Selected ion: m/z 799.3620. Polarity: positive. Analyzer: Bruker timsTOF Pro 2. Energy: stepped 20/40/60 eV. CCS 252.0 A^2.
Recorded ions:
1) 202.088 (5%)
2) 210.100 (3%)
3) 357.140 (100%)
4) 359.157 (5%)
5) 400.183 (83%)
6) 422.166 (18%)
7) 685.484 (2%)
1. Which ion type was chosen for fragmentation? [2M+H]+
2. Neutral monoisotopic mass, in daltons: 399.1758
3. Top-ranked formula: C22H23F2N3O2
4. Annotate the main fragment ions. 400.183 C22H24F2N3O2+; 359.157 C20H21F2N2O2+; 357.140 C20H19F2N2O2+
5. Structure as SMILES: CN1CC(C(=O)N2CCCN(c3ccc(F)c(F)c3)CC2)c2ccccc2C1=O
6. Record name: 4-[4-(3,4-difluorophenyl)-1,4-diazepane-1-carbonyl]-2-methyl-1,2,3,4-tetrahydroisoquinolin-1-one
